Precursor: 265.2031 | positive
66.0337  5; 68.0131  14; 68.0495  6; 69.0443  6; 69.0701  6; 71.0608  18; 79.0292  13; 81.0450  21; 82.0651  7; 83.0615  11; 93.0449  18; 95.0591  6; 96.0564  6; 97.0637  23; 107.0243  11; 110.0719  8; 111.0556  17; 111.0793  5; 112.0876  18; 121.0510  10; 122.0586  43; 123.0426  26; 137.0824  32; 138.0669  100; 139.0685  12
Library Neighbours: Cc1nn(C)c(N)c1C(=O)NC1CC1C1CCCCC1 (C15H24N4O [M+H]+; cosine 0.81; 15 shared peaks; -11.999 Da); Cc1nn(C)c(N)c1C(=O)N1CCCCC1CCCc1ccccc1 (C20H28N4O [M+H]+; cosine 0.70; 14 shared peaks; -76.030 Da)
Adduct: [M+H]+
Candidate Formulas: C11H25FN4O2 (-1.3 ppm), C14H24N4O (+3.1 ppm), C13H29ClN2O (-3.9 ppm); 7 CHNOPSFCl formulas within 10 ppm
Formula: C14H24N4O
Precursor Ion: C14H25N4O+
Fragments: 138.0669 C6H8N3O+; 137.0824 C6H9N4+; 123.0426 C5H5N3O+
Name: 5-amino-N-[(2,2-dimethylcyclopentyl)methyl]-1,3-dimethyl-1H-pyrazole-4-carboxamide
Smiles: Cc1nn(C)c(N)c1C(=O)NCC1CCCC1(C)C
Instrument: Bruker timsTOF Pro 2
Collision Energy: 60 eV
Ccs: 172.2
